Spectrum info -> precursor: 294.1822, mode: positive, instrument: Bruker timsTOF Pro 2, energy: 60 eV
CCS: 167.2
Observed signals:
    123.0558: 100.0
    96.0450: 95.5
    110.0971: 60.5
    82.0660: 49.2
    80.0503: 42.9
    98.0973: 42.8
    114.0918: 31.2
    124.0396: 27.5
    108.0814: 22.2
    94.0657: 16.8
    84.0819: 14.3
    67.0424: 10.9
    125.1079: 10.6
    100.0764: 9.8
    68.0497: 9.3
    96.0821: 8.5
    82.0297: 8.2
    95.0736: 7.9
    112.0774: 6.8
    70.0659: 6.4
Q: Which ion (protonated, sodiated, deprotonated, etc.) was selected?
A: [M+H]+
Q: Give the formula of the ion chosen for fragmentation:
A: C15H24N3O3+
Q: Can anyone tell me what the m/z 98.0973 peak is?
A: C6H12N+
Q: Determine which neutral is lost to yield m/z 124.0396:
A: C9H18N2O
Q: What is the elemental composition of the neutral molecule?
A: C15H23N3O3
Q: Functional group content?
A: amide; tertiary amine; piperidine; morpholine
Q: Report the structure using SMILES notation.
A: CCN1CCC2OCCN(C(=O)Cc3cc(C)on3)C2C1
